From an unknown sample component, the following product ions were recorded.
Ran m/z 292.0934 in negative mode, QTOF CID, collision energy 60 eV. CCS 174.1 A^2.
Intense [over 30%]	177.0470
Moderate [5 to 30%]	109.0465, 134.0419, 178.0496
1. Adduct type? [M-H]-
2. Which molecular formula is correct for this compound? C14H16FN3OS
3. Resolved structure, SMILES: Cc1cc(C(=O)Nc2nc(C(C)(C)C)ns2)ccc1F
